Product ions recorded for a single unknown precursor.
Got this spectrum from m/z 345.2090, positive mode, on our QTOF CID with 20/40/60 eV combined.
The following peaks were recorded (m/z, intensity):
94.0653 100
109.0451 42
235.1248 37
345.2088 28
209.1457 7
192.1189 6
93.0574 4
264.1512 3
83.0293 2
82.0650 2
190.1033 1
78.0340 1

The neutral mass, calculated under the [M+H]+ assumption, is 345.2090 - 1.0073 = 344.2017 Da.
My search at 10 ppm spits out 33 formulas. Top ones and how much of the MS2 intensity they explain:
C19H25FN4O +1.4 ppm, 100%
C16H26F2N4O2 -1.9 ppm, 80%
C17H30FN2O2P -3.4 ppm, 82%
C12H22F2N10 +5.9 ppm, 81%
C16H29FN4OS -8.4 ppm, 80%
The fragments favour C19H25FN4O (+1.4 ppm; RDBE 9).
Subformula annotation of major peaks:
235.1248 C13H16FN2O+, loss of C6H10N2
209.1457 C12H18FN2+, loss of C7H8N2O
192.1189 C12H15FN+, loss of C7H11N3O
109.0451 C7H6F+, loss of C12H20N4O; fluorobenzyl
94.0653 C6H8N+, loss of C13H18FN3O
Hence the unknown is Cn1cccc1CNC(=O)NC1CCN(Cc2ccccc2F)CC1, corresponding to C19H25FN4O.
Alternative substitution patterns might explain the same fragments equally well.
